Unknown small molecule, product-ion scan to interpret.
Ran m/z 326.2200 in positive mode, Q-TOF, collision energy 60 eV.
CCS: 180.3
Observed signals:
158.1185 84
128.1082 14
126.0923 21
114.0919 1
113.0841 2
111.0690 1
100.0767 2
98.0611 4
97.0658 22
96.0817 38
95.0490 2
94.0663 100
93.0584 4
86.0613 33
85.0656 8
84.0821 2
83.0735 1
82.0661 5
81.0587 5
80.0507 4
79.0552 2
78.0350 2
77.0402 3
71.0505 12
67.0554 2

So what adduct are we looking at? [M+H]+. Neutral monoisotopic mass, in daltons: 325.2114. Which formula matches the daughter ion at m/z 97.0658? C6H9O+. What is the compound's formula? C15H27N5O3. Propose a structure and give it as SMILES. COCC1CC(OC)CN1Cc1nnnn1CC1CCOCC1. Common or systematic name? 5-{[(2S,4S)-4-methoxy-2-(methoxymethyl)pyrrolidin-1-yl]methyl}-1-[(oxan-4-yl)methyl]-1H-1,2,3,4-tetrazole.
